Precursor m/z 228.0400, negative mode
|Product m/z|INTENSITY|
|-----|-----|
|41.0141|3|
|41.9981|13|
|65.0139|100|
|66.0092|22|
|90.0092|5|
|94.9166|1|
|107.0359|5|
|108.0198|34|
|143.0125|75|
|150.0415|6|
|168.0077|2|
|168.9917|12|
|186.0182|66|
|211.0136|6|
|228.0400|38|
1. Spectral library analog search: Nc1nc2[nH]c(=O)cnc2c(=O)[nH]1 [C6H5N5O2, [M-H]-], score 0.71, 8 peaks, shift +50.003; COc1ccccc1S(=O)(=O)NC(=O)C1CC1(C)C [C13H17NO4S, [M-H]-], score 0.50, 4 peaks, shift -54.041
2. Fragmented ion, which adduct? [M-H]-
3. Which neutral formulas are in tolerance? C11H10ClF2N (+1.3 ppm), C6H8ClN7O (-2.7 ppm), C7H11F3NO2P (-2.9 ppm); 8 CHNOPSFCl formulas within 5 ppm
4. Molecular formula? C6H8ClN7O
5. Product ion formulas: 211.0136 C6H4ClN6O-; 168.9917 C5H2ClN4O-; 143.0125 C4H4ClN4-; 107.0359 C4H3N4-; 90.0092 C4N3-; 66.0092 C2N3-; 41.9981 CNO-
6. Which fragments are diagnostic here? 41.9981 = cyanate
7. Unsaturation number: 6
8. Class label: Organoheterocyclic compounds > Diazines > Pyrazines
9. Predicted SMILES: NC(N)=NC(=O)c1nc(Cl)c(N)nc1N
10. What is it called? Amiloride
11. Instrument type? Orbitrap ID-X
12. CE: merged NCE 20/30/60
